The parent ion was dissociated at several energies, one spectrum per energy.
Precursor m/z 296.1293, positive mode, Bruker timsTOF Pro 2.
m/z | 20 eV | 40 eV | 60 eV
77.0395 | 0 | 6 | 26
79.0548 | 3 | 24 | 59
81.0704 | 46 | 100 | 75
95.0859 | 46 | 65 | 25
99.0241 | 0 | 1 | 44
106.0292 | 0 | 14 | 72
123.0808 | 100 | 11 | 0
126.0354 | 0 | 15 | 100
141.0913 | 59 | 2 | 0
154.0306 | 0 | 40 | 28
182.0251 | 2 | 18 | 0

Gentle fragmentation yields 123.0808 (C8H11O+) as the main ion, while stronger fragmentation makes 126.0354 (C6H5FNO+) the main ion.
ADDUCT: [M+H]+
FRAGMENTS: 182.0251 C8H5FNO3+; 154.0306 C7H5FNO2+; 141.0913 C8H13O2+; 126.0354 C6H5FNO+; 123.0808 C8H11O+; 106.0292 C6H4NO+; 95.0859 C7H11+; 81.0704 C6H9+
FORMULA: C15H18FNO4
SMILES: C(CC1CCC(C)O1)C(=O)Nc1ccc(C(=O)O)cc1F
